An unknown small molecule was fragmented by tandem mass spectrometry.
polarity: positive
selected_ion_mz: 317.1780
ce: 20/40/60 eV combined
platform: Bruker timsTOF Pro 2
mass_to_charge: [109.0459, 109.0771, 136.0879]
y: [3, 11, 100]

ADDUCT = [M+H]+
NEUTRAL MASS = 316.1699
PRECURSOR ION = C17H22FN4O+
FRAGMENTS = 109.0459 C7H6F+
FORMULA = C17H21FN4O
RDBE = 9
GROUPS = amide; secondary amine; benzene ring; pyrazole; aryl fluoride
SMILES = CCN(Cc1cccc(F)c1)C(=O)C1NCCc2c1cnn2C
NAME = N-ethyl-N-[(3-fluorophenyl)methyl]-1-methyl-1H,4H,5H,6H,7H-pyrazolo[4,3-c]pyridine-4-carboxamide
